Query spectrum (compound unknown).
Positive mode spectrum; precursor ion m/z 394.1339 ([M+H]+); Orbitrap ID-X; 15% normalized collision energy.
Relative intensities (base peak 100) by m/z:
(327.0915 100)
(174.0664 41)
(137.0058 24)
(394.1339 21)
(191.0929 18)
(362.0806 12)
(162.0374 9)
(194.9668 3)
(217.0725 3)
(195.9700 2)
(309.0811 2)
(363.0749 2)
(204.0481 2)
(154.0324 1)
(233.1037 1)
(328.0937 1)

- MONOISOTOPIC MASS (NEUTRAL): 393.1259
- Formula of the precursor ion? C20H20N5O2S+
- Product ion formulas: 327.0915 C16H15N4O2S+, 191.0929 C9H11N4O+, 174.0664 C9H8N3O+, 162.0374 C9H8NS+, 137.0058 C7H5OS+
- Deduce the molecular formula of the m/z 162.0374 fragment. C9H8NS+
- Assign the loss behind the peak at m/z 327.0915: C4H5N
- Based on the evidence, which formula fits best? C20H19N5O2S
- Ring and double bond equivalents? 14
- Substructures: amide, pyridine, thiophene
- SMILES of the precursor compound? O=C(CC(c1ccsc1)n1cccc1)NCCc1nc(-c2ccccn2)no1
